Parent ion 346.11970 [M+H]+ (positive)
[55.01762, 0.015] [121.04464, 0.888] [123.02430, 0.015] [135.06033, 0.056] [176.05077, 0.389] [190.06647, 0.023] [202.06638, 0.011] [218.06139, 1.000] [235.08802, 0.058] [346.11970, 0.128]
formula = C17H16FN3O4
smiles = O=C1CCC(NC(=O)CCc2ncc(-c3ccc(F)cc3)o2)C(=O)N1
instrument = Orbitrap ID-X
collision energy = merged NCE 20/30/60
